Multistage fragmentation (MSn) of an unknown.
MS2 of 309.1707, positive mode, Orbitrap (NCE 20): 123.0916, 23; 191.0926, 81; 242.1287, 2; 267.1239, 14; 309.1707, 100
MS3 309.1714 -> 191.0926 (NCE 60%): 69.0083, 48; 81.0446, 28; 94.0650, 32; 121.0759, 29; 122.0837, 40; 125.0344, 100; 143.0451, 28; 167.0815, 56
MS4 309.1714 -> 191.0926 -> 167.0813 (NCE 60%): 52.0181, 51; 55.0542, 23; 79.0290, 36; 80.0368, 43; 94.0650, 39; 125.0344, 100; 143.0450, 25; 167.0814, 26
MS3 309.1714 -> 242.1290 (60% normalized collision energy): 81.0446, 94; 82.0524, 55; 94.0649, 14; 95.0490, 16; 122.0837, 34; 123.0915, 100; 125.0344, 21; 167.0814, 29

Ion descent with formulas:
C18H21N4O+ -(C9H10)-> C9H11N4O+
1. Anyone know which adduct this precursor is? [M+H]+
2. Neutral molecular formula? C18H20N4O
3. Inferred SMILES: CC(Cc1noc(-c2cnc3n2CCCC3)n1)c1ccccc1
